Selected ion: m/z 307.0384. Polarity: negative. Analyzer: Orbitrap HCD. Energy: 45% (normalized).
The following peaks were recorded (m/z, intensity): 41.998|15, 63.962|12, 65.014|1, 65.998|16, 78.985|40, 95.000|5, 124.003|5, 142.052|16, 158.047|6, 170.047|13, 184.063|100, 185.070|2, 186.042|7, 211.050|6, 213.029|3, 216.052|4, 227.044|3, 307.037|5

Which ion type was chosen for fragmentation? [M-H]-
Formula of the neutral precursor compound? C13H12N2O5S
Identified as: methyl 4-(methylsulfonyl)-6-oxo-2-phenyl-1,6-dihydro-5-pyrimidinecarboxylate
Structure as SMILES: COC(=O)c1c(S(C)(=O)=O)[nH]c(-c2ccccc2)nc1=O
